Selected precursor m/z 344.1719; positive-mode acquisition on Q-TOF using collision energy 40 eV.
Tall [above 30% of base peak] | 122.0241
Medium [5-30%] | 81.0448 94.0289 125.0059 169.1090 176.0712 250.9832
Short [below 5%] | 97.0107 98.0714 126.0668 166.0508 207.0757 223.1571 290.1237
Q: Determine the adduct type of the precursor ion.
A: [M+H]+
Q: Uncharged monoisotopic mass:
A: 343.1644
Q: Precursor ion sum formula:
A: C17H22N5O3+
Q: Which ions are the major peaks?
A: 176.0712 C10H10NO2+; 169.1090 C7H13N4O+; 126.0668 C5H8N3O+; 122.0241 C6H4NO2+; 98.0714 C4H8N3+; 94.0289 C5H4NO+; 81.0448 C4H5N2+
Q: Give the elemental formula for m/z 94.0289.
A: C5H4NO+
Q: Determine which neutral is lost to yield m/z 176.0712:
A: C7H12N4O
Q: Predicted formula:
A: C17H21N5O3
Q: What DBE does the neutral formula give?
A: 10
Q: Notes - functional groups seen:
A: amide; pyridine; morpholine
Q: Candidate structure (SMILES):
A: Cc1n[nH]c(C2CN(C(=O)c3ccc(OCC4CC4)nc3)CCO2)n1
